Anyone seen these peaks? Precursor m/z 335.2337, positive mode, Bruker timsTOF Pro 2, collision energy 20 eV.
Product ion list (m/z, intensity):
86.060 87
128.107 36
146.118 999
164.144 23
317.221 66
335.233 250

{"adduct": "[M+H]+", "formula": "C19H30N2O3", "smiles": "CC(O)CC1COCCN1C(=O)NCC(C)(C)Cc1ccccc1"}
